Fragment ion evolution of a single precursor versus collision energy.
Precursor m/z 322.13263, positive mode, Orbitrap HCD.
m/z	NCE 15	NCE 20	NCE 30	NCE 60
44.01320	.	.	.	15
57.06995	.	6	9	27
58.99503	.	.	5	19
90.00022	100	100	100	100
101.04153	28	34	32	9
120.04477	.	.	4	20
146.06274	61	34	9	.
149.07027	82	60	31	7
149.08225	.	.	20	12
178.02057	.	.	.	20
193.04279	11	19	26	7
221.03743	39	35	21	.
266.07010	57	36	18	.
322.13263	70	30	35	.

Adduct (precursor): [M+H]+. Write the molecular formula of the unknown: C14H19N5O2S. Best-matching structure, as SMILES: COc1ccccc1-n1nnnc1SCC(=O)NC(C)(C)C. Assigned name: N-(tert-butyl)-2-{[1-(2-methoxyphenyl)-1H-tetraazol-5-yl]thio}acetamide.
